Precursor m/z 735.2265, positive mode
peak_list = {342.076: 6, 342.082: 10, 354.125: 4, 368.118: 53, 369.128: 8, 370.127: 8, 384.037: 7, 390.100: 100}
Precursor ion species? [2M+H]+
Candidate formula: C18H17N5O2S
Count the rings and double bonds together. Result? 13
MS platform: Bruker timsTOF Pro 2
Collision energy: 40 eV
CCS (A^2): 246.2
